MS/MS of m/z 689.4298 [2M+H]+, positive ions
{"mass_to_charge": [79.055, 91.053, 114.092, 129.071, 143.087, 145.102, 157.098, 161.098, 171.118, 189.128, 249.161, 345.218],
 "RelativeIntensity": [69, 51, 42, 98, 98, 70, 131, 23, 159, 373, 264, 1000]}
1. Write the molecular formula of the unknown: C20H28N2O3
2. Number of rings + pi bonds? 8
3. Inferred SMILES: O=C(NC1C=CC(CO)C1)NC(CC1CCOCC1)c1ccccc1
4. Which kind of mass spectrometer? Bruker timsTOF Pro 2
5. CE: stepped 20/40/60 eV
6. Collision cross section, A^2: 272.8
